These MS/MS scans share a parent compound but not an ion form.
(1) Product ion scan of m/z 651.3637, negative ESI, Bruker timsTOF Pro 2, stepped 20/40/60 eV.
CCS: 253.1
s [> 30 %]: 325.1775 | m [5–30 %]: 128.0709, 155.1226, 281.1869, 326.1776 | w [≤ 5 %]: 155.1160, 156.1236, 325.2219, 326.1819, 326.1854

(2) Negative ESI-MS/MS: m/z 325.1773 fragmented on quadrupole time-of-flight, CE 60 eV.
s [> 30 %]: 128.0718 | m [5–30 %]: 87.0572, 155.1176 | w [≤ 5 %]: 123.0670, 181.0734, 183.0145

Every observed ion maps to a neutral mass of 326.1855 from 651.3637 as [2M-H]-; 326.1846 from 325.1773 as [M-H]-.
Q: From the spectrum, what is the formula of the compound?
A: C16H26N2O5
Q: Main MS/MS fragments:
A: from the [2M-H]- precursor, 325.1775 C16H25N2O5-, 281.1869 C15H25N2O3-, 128.0709 C6H10NO2-
Q: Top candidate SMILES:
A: CC1CC(C(=O)N(C)CC(=O)N2CCCC(C(=O)O)C2)CCO1
Q: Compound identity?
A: 1-{2-[N-methyl-1-(2-methyloxan-4-yl)formamido]acetyl}piperidine-3-carboxylic acid
